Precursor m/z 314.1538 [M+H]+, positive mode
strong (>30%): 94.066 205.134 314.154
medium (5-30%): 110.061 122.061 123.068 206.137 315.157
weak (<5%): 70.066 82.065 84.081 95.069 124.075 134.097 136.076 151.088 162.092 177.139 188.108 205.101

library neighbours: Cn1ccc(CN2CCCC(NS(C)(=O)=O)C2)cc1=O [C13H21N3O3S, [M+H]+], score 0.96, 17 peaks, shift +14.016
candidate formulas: C14H23N3O3S (+1.6 ppm), C17H19F4N (+3.7 ppm), C19H20FNO2 (-4.1 ppm); 34 CHNOPSFCl formulas within 10 ppm
formula: C14H23N3O3S
precursor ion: C14H24N3O3S+
diagnostic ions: 84.081 = tetrahydropyridinium (piperidine type)
rdbe: 5
smiles: C1C(NS(=O)(=O)CC)CCCN1Cc1ccn(C)c(=O)c1
instrument: Bruker timsTOF Pro 2
collision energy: 20/40/60 eV combined
ccs: 165.4
